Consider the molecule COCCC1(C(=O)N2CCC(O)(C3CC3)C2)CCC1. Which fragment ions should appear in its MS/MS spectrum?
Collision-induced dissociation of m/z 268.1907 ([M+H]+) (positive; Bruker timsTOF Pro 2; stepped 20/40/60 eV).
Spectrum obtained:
77.0391 / 9 C6H5+ | 79.0546 / 38 C6H7+ | 81.0702 / 100 C6H9+ | 83.0859 / 11 C6H11+ | 110.0600 / 5 C6H8NO+ | 110.0971 / 4 C7H12N+ | 112.0759 / 4 C6H10NO+ | 113.0965 / 78 C7H13O+
141.0915 / 98 C8H13O2+ | 180.1021 / 5 C10H14NO2+ | 190.1234 / 12 C12H16NO+ | 208.1337 / 38 C12H18NO2+ | 218.1537 / 13 C14H20NO+ | 236.1651 / 29 C14H22NO2+ | 250.1806 / 24 C15H24NO2+ | 268.1912 / 11 C15H26NO3+
